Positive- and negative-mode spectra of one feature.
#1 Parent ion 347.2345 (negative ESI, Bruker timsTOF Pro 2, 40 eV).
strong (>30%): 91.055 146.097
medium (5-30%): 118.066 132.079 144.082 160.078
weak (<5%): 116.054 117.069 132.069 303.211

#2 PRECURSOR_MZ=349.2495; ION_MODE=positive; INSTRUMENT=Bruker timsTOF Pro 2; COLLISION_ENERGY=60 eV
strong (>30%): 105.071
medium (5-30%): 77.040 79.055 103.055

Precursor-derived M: 348.2418 from 347.2345 as [M-H]-, 348.2422 from 349.2495 as [M+H]+.
1. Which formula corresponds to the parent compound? C20H32N2O3
2. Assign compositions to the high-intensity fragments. from the [M-H]- precursor, 160.078 C10H10NO-; 146.097 C10H12N-; 144.082 C10H10N-; 118.066 C8H8N-; 91.055 C7H7-
3. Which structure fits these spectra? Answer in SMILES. Cc1ccc(CN(CCO)C(=O)NCC2CCOC2C(C)(C)C)cc1
